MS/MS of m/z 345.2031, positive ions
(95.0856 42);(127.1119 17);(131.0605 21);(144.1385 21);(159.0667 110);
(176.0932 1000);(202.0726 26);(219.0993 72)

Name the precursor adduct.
[M+H]+
So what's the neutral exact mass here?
344.1961
Give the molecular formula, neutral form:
C17H24N6O2
Which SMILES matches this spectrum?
COCCC1(NC(=O)NCc2nc(-c3ccccn3)n[nH]2)CCCC1
Which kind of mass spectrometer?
Orbitrap ID-X
Energy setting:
20% (normalized)
